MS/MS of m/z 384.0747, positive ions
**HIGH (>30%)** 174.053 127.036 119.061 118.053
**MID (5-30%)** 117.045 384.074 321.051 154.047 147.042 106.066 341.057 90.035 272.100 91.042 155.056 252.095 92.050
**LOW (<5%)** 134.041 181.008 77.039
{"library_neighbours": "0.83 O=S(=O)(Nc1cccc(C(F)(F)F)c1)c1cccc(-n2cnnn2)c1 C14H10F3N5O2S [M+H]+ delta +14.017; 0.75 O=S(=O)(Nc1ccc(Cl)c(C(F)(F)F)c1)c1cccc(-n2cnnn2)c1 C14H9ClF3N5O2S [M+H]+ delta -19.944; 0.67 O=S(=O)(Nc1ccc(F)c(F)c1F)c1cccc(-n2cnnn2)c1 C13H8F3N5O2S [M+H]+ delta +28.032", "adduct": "[M+H]+", "neutral_mass": "383.0664", "formula": "C15H12F3N5O2S", "precursor_ion": "C15H13F3N5O2S+", "fragments": "174.053 C8H7F3N+, 154.047 C8H6F2N+, 147.042 C7H6F3+", "groups": "aniline nitrogen, sulfonamide, benzene ring, trifluoromethyl", "smiles": "Cc1ccc(NS(=O)(=O)c2cccc(-n3cnnn3)c2)cc1C(F)(F)F", "name": "N-[4-methyl-3-(trifluoromethyl)phenyl]-3-(1H-1,2,3,4-tetrazol-1-yl)benzene-1-sulfonamide", "instrument": "Bruker timsTOF Pro 2", "collision_energy": "stepped 20/40/60 eV", "ccs": "180.5"}
